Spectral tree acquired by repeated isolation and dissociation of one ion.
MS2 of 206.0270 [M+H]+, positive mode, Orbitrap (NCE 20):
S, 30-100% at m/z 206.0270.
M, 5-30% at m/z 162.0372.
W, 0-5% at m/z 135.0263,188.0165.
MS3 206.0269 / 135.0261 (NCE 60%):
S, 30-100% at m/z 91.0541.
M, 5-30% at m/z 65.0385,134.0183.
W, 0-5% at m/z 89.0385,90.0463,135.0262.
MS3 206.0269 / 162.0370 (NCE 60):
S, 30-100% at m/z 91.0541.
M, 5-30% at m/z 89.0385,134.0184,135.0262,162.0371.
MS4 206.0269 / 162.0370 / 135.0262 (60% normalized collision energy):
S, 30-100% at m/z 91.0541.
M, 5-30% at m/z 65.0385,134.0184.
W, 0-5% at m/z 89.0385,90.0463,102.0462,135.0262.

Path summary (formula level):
C10H8NO2S+, minus CO2 gives C9H8NS+, minus CHN gives C8H7S+
formula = C10H7NO2S
smiles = O=C(O)c1cccc(-c2cscn2)c1
name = 3-(1,3-thiazol-4-yl)benzoic acid
